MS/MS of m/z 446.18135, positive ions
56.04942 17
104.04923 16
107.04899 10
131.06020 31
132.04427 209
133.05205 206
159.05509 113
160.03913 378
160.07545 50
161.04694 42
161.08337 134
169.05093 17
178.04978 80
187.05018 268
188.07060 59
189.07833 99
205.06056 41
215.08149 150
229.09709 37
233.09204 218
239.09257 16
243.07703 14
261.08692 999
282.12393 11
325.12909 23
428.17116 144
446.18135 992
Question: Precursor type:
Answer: [M+H]+
Question: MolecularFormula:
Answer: C24H23N5O4
Question: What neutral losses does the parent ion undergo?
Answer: H2O (water) to 428.17116
Question: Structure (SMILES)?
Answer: CCOc1ccc(-n2ccc(=O)c(C(=O)Nc3c(C)n(C)n(-c4ccccc4)c3=O)n2)cc1
Question: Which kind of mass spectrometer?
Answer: Orbitrap ID-X
Question: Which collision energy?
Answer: stepped or merged NCE 20/30/45/60
